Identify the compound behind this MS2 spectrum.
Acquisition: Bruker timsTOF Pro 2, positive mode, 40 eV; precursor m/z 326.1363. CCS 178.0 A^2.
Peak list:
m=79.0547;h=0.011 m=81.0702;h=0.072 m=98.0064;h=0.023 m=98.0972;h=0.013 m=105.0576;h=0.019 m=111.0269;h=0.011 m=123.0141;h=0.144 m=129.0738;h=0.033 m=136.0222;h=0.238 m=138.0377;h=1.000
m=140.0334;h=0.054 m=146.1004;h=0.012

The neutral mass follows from [M+H]+ as 326.1363 - 1.0073 = 325.1290 Da.
Within 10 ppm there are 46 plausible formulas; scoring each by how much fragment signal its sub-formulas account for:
C10H18F3N7S -1.9 ppm, 100%
C15H23N3OS2 +2.4 ppm, 100%
C12H21F2N3O3S +5.7 ppm, 100%
Tied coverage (C15H23N3OS2 / C10H18F3N7S). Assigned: C15H23N3OS2 | +2.4 ppm | RDBE 6
Reading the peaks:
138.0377 C7H8NS+, loss of C8H16N2OS
136.0222 C7H6NS+, loss of C8H18N2OS
129.0738 C7H13S+, loss of C8H11N3OS
123.0141 C6H5NS+, loss of C9H19N2OS
81.0702 C6H9+, loss of C9H15N3OS2
Parts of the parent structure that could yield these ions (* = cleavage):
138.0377 *C(c1nccs1)C1CC1
136.0222 *C(c1nccs1)C1CC1
129.0738 *C1CCCCC1SC
81.0702 *C1CCCCC1*
The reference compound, CSC1CCCCC1NC(=O)NC(c1nccs1)C1CC1, has the formula C15H23N3OS2.
